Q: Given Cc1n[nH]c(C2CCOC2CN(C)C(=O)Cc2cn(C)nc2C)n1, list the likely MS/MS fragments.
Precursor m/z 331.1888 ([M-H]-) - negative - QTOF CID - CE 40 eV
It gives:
mass/charge	108.056	121.064	122.072	134.073	138.067	165.116	177.116	195.124
norm. int.	0.091	0.041	0.125	0.095	0.050	0.172	0.105	1.000
assignment	C5H6N3-	-	C6H8N3-	C7H8N3-	C6H8N3O-	C8H13N4-	C9H13N4-	C9H15N4O-
CCS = 187.6
